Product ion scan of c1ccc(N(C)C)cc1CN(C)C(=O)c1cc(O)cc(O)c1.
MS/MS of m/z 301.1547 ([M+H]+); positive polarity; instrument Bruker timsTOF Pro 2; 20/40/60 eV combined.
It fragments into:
134.0970 100 C9H12N+
301.1554 19 C17H21N2O3+
149.1078 14 C9H13N2+
91.0545 14 C7H7+
137.0238 8 C7H5O3+
120.0810 8 C8H10N+
119.0727 7 C8H9N+
CCS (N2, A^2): 180.4
